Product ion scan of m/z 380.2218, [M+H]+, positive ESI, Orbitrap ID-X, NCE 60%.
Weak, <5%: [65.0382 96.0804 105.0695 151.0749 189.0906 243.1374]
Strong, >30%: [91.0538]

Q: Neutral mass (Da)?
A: 379.2147
Q: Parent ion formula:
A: C24H30NO3+
Q: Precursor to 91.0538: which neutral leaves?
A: C17H23NO3
Q: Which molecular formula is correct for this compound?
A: C24H29NO3
Q: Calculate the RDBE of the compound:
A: 11
Q: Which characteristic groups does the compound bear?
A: ketone; methoxy; tertiary amine; benzene ring; piperidine
Q: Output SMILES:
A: COc1cc2c(cc1OC)C(=O)C(CC1CCN(Cc3ccccc3)CC1)C2
Q: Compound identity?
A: donepezil
